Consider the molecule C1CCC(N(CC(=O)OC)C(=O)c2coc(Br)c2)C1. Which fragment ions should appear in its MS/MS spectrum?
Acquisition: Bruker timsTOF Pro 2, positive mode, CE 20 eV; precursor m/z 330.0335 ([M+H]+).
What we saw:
- >30%: 172.9242, 229.9458, 261.9717, 201.9505
- 5-30%: 270.0131, 298.0082, 330.0344, 245.9588, 243.9620
- <5%: 173.9569, 190.0866
CCS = 163.3
